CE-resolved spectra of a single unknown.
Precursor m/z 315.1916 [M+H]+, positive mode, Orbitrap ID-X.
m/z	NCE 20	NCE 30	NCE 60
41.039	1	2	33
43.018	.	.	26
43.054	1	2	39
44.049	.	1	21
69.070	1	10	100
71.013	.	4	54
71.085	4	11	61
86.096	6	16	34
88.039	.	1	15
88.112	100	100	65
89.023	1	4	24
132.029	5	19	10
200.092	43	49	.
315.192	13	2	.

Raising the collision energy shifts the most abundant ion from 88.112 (C5H14N+) to 69.070 (C5H9+).
{"fragments": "200.092 C9H14NO4+; 132.029 C4H6NO4+; 89.023 C3H5O3+; 88.112 C5H14N+; 88.039 C3H6NO2+; 86.096 C5H12N+; 71.085 C5H11+; 71.013 C3H3O2+", "formula": "C15H26N2O5", "class": "Carboxylic acids and derivatives / Amino acids, peptides, and analogues", "smiles": "CC(C)CCNC(=O)C(CC(C)C)NC(=O)C1OC1C(=O)O", "name": "e-64c"}
